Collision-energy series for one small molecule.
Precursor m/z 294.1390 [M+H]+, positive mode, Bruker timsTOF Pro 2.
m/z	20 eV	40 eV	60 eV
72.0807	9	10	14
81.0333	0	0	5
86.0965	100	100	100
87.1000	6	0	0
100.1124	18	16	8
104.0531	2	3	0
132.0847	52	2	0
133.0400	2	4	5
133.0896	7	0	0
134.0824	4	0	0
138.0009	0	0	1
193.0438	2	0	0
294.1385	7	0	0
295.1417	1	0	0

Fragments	132.0847 C6H14NS+, 100.1124 C6H14N+, 86.0965 C5H12N+, 72.0807 C4H10N+
Formula	C13H19N5OS
Smiles	n1(-c2ccc(O)cc2)nnnc1SCCN(CC)CC
